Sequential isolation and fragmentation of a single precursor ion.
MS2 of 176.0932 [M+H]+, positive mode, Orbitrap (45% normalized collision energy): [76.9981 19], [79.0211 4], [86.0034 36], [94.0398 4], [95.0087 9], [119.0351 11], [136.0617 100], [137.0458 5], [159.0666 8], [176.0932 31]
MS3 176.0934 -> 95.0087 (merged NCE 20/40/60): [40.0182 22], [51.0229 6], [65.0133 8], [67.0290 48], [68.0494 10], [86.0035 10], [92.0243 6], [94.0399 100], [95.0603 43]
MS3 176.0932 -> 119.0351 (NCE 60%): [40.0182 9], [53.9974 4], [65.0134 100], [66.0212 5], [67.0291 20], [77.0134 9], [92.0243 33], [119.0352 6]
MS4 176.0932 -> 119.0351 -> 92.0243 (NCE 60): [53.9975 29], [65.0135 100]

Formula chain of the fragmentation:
C8H10N5+ -(C3H7N)-> C5H3N4+ -(CHN)-> C4H2N3+
Write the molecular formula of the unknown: C8H9N5
Is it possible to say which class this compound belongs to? Organoheterocyclic compounds > Imidazopyrimidines > Purines and purine derivatives
What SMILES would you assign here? CC=Cn1cnc2c(N)ncnc21
Give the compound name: (Z)-9-Propenyladenine
